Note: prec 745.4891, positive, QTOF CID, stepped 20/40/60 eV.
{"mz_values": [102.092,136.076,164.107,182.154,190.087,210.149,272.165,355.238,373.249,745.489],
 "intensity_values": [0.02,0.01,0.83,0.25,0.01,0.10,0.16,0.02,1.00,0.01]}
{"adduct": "[2M+H]+", "neutral_mass": "372.2413", "formula": "C22H32N2O3", "groups": "amide, phenol, benzene ring", "smiles": "CC1CCN(C(=O)C2CCC(NC(=O)C(C)(C)C)CC2)c2c(O)cccc21"}
